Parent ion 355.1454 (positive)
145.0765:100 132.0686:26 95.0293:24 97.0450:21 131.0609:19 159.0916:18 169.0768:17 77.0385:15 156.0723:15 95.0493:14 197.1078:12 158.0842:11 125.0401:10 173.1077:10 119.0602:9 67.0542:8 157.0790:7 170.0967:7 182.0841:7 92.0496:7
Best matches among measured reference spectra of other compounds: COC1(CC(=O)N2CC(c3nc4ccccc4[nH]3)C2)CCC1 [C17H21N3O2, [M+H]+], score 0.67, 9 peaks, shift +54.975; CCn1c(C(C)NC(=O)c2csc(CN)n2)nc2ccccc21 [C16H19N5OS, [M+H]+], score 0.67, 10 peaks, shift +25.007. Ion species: [M+H]+. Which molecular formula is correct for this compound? C20H19FN2O3. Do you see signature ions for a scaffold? 77.0385 = phenyl. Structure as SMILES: O=C(COc1ccccc1F)N1c2ccccc2NC(=O)C12CCCC2. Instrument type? Bruker timsTOF Pro 2. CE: 60 eV. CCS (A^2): 180.2.
